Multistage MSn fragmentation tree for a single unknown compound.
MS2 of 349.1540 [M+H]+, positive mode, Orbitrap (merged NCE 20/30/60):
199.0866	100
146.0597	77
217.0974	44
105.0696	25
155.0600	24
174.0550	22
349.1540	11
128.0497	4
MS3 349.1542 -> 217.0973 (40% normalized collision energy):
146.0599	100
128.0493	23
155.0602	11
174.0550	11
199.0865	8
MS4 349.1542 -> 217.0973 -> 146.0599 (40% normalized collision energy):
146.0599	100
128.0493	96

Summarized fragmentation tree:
C21H21N2O3+ -(C9H8O)-> C12H13N2O2+ -(C3H5NO)-> C9H8NO+
FORMULA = C21H20N2O3
SMILES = Cc1ccc(CC(=O)OCCNC(=O)c2ccc3ccccc3n2)cc1
